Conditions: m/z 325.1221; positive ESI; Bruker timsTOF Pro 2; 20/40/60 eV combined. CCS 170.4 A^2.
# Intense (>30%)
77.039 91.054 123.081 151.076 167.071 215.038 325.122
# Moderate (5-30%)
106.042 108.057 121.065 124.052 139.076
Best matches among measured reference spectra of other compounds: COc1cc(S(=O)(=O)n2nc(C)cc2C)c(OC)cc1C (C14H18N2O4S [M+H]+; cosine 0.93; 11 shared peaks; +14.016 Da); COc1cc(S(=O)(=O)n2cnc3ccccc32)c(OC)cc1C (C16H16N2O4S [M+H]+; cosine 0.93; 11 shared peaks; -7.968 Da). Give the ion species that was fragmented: [M+H]+. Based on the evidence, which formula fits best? C15H20N2O4S. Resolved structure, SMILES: COc1cc(S(=O)(=O)n2ccnc2C(C)C)c(OC)cc1C.
